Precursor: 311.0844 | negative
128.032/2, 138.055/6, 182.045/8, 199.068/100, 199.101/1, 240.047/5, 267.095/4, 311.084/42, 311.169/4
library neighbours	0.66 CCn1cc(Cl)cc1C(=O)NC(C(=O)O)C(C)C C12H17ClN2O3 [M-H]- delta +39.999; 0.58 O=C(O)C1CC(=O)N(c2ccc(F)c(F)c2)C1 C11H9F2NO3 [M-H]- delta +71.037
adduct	[M-H]-
formula	C14H14F2N2O4
fragments	267.095 C13H13F2N2O2-; 199.068 C12H8FN2-; 182.045 C8H8NO4-; 138.055 C7H8NO2-
rdbe	8
groups	carboxylic acid; amide; benzene ring; aryl fluoride
smiles	CN(CC(=O)Nc1cc(F)cc(F)c1)C(=O)C1CC1C(=O)O
instrument	Orbitrap ID-X
collision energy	NCE 20
